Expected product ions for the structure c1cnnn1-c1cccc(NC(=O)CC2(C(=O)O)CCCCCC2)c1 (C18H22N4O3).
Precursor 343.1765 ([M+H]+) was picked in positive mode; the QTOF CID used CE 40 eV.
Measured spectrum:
```text
[201.078 100]
[95.086 100]
[159.057 96]
[116.050 86]
[187.062 76]
[133.077 75]
[161.082 71]
[325.168 62]
```
Ion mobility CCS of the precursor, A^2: 192.8
